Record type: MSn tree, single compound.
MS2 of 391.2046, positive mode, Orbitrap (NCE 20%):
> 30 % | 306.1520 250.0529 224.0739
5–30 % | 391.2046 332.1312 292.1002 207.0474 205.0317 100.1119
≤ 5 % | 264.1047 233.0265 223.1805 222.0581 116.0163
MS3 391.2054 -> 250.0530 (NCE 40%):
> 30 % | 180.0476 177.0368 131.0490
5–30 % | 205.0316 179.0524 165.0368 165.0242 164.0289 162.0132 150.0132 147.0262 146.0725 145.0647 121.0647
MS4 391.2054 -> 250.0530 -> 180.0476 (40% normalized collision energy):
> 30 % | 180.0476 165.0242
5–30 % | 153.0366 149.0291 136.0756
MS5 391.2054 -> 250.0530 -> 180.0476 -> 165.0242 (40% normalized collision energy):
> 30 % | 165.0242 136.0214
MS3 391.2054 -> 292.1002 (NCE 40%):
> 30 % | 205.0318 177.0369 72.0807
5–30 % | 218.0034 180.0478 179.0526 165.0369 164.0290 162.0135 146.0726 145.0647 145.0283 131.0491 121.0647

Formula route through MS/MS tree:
C21H31N2O3S+ -(C9H19N)-> C12H12NO3S+ -(C3H2O2)-> C9H10NOS+ -(CH3)-> C8H7NOS+
C21H31N2O3S+ -(C6H13N)-> C15H18NO3S+
1. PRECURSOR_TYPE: [M+H]+
2. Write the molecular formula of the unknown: C21H30N2O3S
3. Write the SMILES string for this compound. COc1ccccc1C1C(C(=O)NC(C)C)SCC(=O)N1C1CCCCC1
